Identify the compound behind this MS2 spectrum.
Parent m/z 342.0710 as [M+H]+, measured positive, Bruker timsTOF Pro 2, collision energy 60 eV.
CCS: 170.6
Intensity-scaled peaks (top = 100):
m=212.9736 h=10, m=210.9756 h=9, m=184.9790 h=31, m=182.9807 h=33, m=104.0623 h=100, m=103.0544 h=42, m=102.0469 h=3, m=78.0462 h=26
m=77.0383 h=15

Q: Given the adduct [M+H]+, what is the neutral mass? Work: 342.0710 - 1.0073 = 341.0637 Da.
Elemental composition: C15H20BrNO3, +3.1 ppm, RDBE 6.
Peak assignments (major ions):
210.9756 C9H8BrO+, loss of C6H13NO2
182.9807 C8H8Br+, loss of C7H13NO3
104.0623 C8H8+, loss of C7H13BrNO3
103.0544 C8H7+, loss of C7H14BrNO3
78.0462 C6H6+, loss of C9H15BrNO3
77.0383 C6H5+, loss of C9H16BrNO3; phenyl
Compound: [4-(4-bromo-2,5-dimethylbenzoyl)-5-methylmorpholin-2-yl]methanol. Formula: C15H20BrNO3. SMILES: Cc1cc(C(=O)N2CC(CO)OCC2C)c(C)cc1Br.
